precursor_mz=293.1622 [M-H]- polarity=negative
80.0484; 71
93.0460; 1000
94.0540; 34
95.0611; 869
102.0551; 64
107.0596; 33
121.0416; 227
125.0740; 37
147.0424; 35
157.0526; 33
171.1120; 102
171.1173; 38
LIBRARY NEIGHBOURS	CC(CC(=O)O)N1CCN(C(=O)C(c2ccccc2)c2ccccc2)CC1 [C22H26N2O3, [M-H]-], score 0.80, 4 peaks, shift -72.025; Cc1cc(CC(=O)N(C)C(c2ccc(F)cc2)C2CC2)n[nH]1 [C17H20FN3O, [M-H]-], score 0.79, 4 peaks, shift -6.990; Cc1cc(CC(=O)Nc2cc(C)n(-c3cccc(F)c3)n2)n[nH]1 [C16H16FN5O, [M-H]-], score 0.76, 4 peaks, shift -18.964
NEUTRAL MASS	294.1692
CANDIDATE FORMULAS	C14H22N4O3 (+1.0 ppm), C11H23FN4O4 (-2.9 ppm), C14H25ClF2N2 (+6.9 ppm), C12H19FN8 (-7.5 ppm), C14H22F4N2 (-8.3 ppm); 13 CHNOPSFCl formulas within 10 ppm
FORMULA	C14H22N4O3
FRAGMENTS	125.0740 C6H9N2O-, 121.0416 C6H5N2O-, 102.0551 C4H8NO2-, 95.0611 C5H7N2-, 94.0540 C5H6N2-, 93.0460 C5H5N2-
RDBE	6
SMILES	CNC(=O)C1(COC)CCCN1C(=O)Cc1cc(C)[nH]n1
NAME	2-(methoxymethyl)-N-methyl-1-[2-(5-methyl-1H-pyrazol-3-yl)acetyl]pyrrolidine-2-carboxamide
INSTRUMENT	Bruker timsTOF Pro 2
COLLISION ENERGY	60 eV
CCS	169.9
